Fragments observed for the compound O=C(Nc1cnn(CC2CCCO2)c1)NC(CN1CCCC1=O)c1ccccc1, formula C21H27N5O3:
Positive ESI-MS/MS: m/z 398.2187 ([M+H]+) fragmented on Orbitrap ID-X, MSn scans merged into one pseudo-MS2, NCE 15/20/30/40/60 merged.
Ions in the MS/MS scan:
41.0386:11 43.0179:27 67.0542:18 69.0334:25 91.0541:16 120.0807:16 168.1132:100 188.1069:59
